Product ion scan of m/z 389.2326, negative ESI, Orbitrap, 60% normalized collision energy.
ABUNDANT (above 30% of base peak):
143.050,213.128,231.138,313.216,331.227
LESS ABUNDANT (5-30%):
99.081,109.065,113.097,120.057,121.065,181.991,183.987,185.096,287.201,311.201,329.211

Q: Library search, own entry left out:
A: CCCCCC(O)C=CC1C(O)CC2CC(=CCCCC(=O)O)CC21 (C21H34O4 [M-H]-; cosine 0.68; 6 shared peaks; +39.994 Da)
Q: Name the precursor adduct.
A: [M-H]-
Q: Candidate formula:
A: C23H34O5
Q: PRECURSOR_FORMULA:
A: C23H33O5-
Q: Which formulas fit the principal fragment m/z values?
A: 331.227 C21H31O3-, 313.216 C21H29O2-, 311.201 C21H27O2-, 287.201 C19H27O2-, 231.138 C15H19O2-, 213.128 C15H17O-, 143.050 C10H7O-, 120.057 C8H8O-
Q: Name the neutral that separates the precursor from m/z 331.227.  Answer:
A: C2H2O2
Q: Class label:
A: Benzenoids > Benzene and substituted derivatives > Phenoxyacetic acid derivatives
Q: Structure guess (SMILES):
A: CCCCCC(O)CCC1C(O)CC2Cc3c(cccc3OCC(=O)O)CC21
Q: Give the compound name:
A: Treprostinil
